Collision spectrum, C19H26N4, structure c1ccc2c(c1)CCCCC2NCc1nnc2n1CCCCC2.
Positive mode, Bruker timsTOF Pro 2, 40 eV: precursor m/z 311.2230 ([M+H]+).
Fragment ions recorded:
167.130 573
150.103 776
145.102 660
143.086 34
138.103 999
130.078 47
117.071 170
115.055 22
105.071 39
96.082 28
96.057 73
91.055 56
